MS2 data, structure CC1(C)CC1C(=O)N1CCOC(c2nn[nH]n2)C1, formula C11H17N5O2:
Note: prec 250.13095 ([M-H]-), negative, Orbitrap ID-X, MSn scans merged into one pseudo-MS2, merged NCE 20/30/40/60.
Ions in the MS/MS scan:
peak_mz = 42.00921 | i = 12
peak_mz = 90.03464 | i = 7 | ann = C6H4N-
peak_mz = 113.06024 | i = 40 | ann = C6H9O2-
peak_mz = 154.07303 | i = 8 | ann = C5H8N5O-
peak_mz = 154.08673 | i = 5 | ann = C8H12NO2-
peak_mz = 156.10222 | i = 4
peak_mz = 164.10731 | i = 5 | ann = C10H14NO-
peak_mz = 250.13014 | i = 100 | ann = C11H16N5O2-
